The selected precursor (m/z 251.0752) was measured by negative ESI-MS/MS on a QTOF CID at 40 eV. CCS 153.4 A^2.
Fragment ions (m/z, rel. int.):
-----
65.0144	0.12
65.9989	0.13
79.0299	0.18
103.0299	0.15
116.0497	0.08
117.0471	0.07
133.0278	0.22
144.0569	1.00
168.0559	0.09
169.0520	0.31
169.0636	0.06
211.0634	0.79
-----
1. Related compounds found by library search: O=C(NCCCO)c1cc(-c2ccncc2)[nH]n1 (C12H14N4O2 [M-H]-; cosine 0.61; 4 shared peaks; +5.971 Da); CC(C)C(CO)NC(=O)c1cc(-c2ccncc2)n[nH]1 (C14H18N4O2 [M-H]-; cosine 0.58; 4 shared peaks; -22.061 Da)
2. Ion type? [M-H]-
3. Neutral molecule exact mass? 252.0823
4. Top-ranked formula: C11H10F2N4O
5. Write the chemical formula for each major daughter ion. 211.0634 C11H7N4O-, 169.0520 C9H5N4-, 144.0569 C8H6N3-, 133.0278 C6H3N3O-, 79.0299 C4H3N2-, 65.9989 C3NO-, 65.0144 C3HN2-
6. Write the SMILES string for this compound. n1[nH]c(-c2ccncc2)cc1C(=O)NCC(F)F
